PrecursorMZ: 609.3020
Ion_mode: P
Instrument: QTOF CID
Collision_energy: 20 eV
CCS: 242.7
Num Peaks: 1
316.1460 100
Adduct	[2M+Na]+
Formula	C15H23N3OS
Precursor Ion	C30H46N6NaO2S2+
Fragments	316.1460 C15H23N3NaOS+
